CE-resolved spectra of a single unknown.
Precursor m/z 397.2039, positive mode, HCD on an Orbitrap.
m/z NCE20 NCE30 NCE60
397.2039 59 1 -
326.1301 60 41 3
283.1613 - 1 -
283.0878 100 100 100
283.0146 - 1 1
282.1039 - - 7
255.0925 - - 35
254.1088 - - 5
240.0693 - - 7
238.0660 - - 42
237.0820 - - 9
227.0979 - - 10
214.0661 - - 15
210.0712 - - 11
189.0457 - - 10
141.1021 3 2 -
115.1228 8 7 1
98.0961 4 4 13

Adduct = [M+H]+
Fragments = 326.1301 C18H17FN3O2+; 283.0878 C16H12FN2O2+; 255.0925 C15H12FN2O+; 238.0660 C15H9FNO+; 210.0712 C14H9FN+; 98.0961 C6H12N+
Formula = C22H25FN4O2
Smiles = Cc1[nH]c(C=C2C(=O)Nc3ccc(F)cc32)c(C)c1C(=O)NCCN1CCCC1
Name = Toceranib
